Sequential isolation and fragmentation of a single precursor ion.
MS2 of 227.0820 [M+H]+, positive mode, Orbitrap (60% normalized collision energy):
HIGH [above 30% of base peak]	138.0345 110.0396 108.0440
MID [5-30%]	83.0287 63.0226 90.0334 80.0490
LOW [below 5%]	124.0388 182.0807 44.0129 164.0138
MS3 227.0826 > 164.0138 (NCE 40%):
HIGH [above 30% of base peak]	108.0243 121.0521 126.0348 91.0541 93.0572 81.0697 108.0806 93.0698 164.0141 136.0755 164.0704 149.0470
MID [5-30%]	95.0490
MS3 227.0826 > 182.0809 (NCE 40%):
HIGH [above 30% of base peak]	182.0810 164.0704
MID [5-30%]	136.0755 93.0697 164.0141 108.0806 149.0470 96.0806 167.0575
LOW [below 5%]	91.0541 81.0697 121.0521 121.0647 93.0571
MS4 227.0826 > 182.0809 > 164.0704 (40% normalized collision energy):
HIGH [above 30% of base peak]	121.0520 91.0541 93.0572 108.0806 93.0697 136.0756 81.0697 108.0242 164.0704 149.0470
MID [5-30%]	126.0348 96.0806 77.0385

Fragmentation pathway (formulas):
C10H12FN2O3+ -(C2H9NO)-> C8H3FNO2+
C10H12FN2O3+ -(CFN)-> C9H12NO3+ -(H2O)-> C9H10NO2+
{"formula": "C10H11FN2O3", "smiles": "CCNC(=O)Nc1cccc(F)c1C(=O)O"}
